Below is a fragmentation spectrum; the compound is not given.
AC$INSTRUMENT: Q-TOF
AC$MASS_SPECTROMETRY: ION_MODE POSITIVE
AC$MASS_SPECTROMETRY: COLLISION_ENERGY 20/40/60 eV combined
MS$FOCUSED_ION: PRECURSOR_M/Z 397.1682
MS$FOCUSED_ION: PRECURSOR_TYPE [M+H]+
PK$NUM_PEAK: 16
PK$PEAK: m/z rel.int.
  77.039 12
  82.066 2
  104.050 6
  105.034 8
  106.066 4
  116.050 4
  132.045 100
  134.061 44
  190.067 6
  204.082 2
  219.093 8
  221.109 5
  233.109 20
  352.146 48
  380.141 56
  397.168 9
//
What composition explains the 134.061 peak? C8H8NO+. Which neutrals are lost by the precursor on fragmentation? H3N (ammonia) to 380.141, CH3NO (formamide (or NH3 + CO)) to 352.146. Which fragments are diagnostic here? 105.034 = benzoyl. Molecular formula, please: C21H21FN4O3. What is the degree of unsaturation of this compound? 13. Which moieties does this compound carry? amide; aniline nitrogen; benzene ring; piperidine; aryl fluoride. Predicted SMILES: NC(=O)c1ccccc1NCC(=O)N1CCC(c2noc3cc(F)ccc23)CC1. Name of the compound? 2-({2-[4-(6-fluoro-1,2-benzoxazol-3-yl)piperidin-1-yl]-2-oxoethyl}amino)benzamide.
